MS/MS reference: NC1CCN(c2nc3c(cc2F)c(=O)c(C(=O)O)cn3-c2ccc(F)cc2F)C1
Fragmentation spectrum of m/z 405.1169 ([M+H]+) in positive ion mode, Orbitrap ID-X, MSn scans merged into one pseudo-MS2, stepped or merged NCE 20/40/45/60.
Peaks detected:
* 200.0306; 31
* 227.0414; 47
* 247.0476; 62
* 248.0315; 46
* 263.0723; 53
* 275.0425; 43
* 344.1003; 55
* 405.1170; 100
